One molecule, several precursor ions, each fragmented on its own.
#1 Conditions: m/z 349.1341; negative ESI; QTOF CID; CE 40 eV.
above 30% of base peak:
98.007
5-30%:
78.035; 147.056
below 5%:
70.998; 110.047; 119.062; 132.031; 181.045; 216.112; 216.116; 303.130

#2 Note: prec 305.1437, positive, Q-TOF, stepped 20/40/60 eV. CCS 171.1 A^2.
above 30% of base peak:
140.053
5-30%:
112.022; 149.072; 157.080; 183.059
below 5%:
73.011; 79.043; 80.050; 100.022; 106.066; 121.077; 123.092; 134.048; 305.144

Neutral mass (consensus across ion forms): 304.1359 from 349.1341 as [M+HCOO]-; 304.1364 from 305.1437 as [M+H]+
So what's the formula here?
C15H20N4OS
Which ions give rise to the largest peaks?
from the [M+H]+ precursor, 183.059 C8H11N2OS+; 157.080 C7H13N2S+; 149.072 C8H9N2O+; 140.053 C7H10NS+; 112.022 C5H6NS+
Any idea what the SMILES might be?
CCC(NC(=O)NC(C)c1ccncc1)c1nc(C)cs1
Compound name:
3-[1-(4-methyl-1,3-thiazol-2-yl)propyl]-1-[1-(pyridin-4-yl)ethyl]urea
